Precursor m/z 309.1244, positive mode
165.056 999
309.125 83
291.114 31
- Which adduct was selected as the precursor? [M+H]+
- Formula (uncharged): C18H16N2O3
- Losses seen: H2O (water) to 291.114
- What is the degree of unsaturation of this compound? 12
- Suggested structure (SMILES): c1ccc(OC)c(OC)c1C(=O)Nc1cccc2cccnc12
- Instrument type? Bruker timsTOF Pro 2
- Collision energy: 20 eV
- Collision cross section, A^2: 168.8
